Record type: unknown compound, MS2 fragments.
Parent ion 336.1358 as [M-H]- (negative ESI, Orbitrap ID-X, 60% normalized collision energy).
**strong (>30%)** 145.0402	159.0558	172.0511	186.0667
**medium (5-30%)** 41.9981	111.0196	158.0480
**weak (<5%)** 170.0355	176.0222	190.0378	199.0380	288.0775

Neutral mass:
337.1426
Which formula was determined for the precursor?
C19H18N3O3-
Peak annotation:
186.0667 C10H8N3O-, 172.0511 C9H6N3O-, 159.0558 C9H7N2O-, 145.0402 C8H5N2O-, 41.9981 CNO-
Precursor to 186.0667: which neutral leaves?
C9H10O2
Telltale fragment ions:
41.9981 = cyanate
Best-fit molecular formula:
C19H19N3O3
RDBE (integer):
12
Structural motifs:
amide; methoxy; benzene ring; pyrimidine
What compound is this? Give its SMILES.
COCc1cccc(C(=O)N(C)Cc2nc(=O)c3ccccc3[nH]2)c1
